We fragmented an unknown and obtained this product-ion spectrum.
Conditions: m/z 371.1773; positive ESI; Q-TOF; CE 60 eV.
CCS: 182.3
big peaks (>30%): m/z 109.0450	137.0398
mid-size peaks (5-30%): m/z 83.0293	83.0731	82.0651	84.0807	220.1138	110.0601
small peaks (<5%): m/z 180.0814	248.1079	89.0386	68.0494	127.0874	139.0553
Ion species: [M+H]+. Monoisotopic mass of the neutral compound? 370.1693. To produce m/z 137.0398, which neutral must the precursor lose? C13H18N2O2. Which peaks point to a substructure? 109.0450 = fluorobenzyl; 84.0807 = tetrahydropyridinium (piperidine type). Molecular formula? C21H23FN2O3. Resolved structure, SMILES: NC(=O)C1CCCN(Cc2cc(F)cc3c2OC(c2ccccc2)OC3)C1.
